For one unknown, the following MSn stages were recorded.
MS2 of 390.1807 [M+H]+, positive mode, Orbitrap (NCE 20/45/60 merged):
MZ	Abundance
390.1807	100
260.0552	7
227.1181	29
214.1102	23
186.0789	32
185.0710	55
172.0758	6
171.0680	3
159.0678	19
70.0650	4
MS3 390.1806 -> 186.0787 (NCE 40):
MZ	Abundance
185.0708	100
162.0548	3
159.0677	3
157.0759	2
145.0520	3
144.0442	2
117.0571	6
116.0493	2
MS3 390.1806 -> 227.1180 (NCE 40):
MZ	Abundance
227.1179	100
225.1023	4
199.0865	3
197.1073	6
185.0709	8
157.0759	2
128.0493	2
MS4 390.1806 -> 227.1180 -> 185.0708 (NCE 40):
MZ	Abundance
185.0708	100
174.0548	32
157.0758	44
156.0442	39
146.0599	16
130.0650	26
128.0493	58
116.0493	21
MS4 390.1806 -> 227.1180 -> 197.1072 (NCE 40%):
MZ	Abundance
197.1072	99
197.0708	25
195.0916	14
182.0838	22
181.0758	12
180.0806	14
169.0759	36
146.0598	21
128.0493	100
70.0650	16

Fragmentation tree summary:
C23H24N3O3+ -(C12H14NO2)-> C11H10N2O+
C23H24N3O3+ -(C9H9NO2)-> C14H15N2O+ -(C3H6)-> C11H9N2O+
C23H24N3O3+ -(C9H9NO2)-> C14H15N2O+ -(CH2O)-> C13H13N2+
Q: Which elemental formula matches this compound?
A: C23H23N3O3
Q: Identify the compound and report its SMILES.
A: c1ccc2ccc(N3CCCC3)nc2c1OCC(=O)Nc1ccc(C(C)=O)cc1
